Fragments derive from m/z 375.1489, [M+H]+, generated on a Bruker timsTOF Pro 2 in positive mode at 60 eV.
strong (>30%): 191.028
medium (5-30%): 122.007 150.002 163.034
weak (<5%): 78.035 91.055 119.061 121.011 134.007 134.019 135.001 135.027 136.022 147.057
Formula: C18H22N4O3S
Groups: amide, piperazine, thiophene, pyrazole
Smiles: Cn1cc(C(=O)N2CCN(C(=O)C3CCCO3)CC2)c(-c2cccs2)n1
